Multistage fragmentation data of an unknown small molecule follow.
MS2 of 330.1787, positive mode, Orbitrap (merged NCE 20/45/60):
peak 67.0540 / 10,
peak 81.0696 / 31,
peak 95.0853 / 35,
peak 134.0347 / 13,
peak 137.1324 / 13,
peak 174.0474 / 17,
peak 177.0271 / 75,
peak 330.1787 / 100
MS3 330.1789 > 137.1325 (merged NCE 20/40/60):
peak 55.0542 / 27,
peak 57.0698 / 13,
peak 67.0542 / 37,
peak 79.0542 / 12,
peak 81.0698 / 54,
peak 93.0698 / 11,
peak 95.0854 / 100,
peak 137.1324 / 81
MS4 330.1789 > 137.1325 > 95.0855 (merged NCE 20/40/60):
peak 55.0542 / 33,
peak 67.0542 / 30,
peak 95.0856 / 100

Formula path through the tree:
C16H23F3N3O+ -(C6H6F3N3O)-> C10H17+ -(C3H6)-> C7H11+
adduct	[M+H]+
formula	C16H22F3N3O
smiles	Cn1ncc(C(=O)N2CC3(C)CC2CC(C)(C)C3)c1C(F)(F)F
name	1,3,3-trimethyl-6-[1-methyl-5-(trifluoromethyl)-1H-pyrazole-4-carbonyl]-6-azabicyclo[3.2.1]octane
